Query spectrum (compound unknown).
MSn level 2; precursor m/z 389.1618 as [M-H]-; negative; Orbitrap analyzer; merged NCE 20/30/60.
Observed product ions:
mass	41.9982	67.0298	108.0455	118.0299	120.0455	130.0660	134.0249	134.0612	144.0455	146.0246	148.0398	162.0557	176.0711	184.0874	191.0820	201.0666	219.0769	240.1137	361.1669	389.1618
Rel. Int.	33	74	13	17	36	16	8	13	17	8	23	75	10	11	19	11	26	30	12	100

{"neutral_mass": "390.1692", "precursor_ion": "C22H21N4O3-", "fragments": "162.0557 C9H8NO2-; 120.0455 C7H6NO-; 67.0298 C3H3N2-", "formula": "C22H22N4O3", "groups": "amide, lactam, benzene ring, imidazole", "smiles": "CC1Oc2ccccc2N(CC(=O)NCc2ccccc2Cn2ccnc2)C1=O"}
